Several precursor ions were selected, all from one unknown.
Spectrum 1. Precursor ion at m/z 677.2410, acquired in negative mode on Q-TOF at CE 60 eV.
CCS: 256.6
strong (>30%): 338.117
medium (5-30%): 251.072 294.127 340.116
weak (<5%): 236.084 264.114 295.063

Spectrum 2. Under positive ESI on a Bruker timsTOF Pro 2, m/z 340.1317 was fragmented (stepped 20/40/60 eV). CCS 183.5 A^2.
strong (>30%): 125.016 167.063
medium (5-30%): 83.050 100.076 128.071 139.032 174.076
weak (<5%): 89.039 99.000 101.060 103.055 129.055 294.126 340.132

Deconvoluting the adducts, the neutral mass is 339.1241 from 677.2410 as [2M-H]-, 339.1244 from 340.1317 as [M+H]+.
FORMULA	C17H22ClNO4
FRAGMENTS	from the [M+H]+ precursor, 174.076 C7H12NO4+; 167.063 C10H12Cl+; 128.071 C6H10NO2+; 125.016 C7H6Cl+; 83.050 C5H7O+
SMILES	CC(C)C(NC(=O)C1CC(C)C(C(=O)O)O1)c1ccc(Cl)cc1
